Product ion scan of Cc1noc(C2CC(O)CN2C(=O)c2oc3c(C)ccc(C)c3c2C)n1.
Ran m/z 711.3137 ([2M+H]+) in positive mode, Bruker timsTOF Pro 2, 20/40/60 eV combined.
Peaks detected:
**STRONG** 187.0757 [C12H11O2+] 356.1606 [C19H22N3O4+]
**MEDIUM** 272.1294 [C16H18NO3+]
**WEAK** 196.0712 [C8H10N3O3+]
